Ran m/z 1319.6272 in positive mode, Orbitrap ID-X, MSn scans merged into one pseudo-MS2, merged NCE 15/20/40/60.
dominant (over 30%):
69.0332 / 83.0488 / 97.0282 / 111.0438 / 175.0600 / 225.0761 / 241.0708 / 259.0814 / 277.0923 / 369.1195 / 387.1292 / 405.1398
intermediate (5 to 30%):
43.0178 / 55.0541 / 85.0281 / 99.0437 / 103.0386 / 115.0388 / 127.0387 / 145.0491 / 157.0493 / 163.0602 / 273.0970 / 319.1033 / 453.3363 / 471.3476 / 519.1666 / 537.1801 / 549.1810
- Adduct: [M+H]+
- Which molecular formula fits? C63H98O29
- Annotated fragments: 405.1398 C17H25O11+; 277.0923 C11H17O8+; 259.0814 C11H15O7+; 175.0600 C7H11O5+; 111.0438 C6H7O2+; 97.0282 C5H5O2+; 83.0488 C5H7O+; 69.0332 C4H5O+
- Likely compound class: Lipids and lipid-like molecules > Prenol lipids
- NP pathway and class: Terpenoids / Triterpenoids
- Structure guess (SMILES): C1(C)(C)CCC2(C(=O)OC3OCC(O)C(OC4OCC(O)C(O)C4O)C3OC3OC(C)C(O)C(O)C3O)C=CC3(C)C(=CCC4C5(C)CC(O)C(OC6OC(CO)C(O)C(O)C6OC6OCC(OC(=O)CC(C)(O)CC(=O)O)C(O)C6O)C(C)(C)C5CCC43C)C2C1
- Compound: Tubeimoside 1
- Documented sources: Bolbostemma paniculatum
